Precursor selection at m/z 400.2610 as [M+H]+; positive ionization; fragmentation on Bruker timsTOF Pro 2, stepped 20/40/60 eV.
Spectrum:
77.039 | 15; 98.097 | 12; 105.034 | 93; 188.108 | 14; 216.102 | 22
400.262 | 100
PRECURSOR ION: C23H34N3O3+
FORMULA: C23H33N3O3
SMILES: O=C(c1ccccc1)N1CCCC(C(=O)N2CCC(CN3CCOCC3)CC2)C1
NAME: 4-{[1-(1-benzoylpiperidine-3-carbonyl)piperidin-4-yl]methyl}morpholine
